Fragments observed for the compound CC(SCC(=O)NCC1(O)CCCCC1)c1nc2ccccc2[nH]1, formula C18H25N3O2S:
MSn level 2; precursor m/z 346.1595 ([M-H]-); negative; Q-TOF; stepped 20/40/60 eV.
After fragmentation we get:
(72.976,39) = C2HOS-
(141.046,89)
(143.062,158) = C9H7N2-
(175.034,999) = C9H7N2S-
(201.083,90) = C9H15NO2S-
(202.091,307) = C9H16NO2S-
(312.172,44)
(346.160,269) = C18H24N3O2S-
CCS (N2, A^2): 183.5
